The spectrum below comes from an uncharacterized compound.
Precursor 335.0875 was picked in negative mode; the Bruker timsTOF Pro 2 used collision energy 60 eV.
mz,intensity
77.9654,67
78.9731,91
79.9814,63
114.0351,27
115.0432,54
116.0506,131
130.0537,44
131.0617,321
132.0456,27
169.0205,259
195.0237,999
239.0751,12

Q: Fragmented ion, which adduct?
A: [M-H]-
Q: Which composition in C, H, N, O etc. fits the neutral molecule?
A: C16H17FN2O3S
Q: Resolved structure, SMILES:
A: COc1ccc(CN2CCc3ccc(S(N)(=O)=O)cc32)cc1F
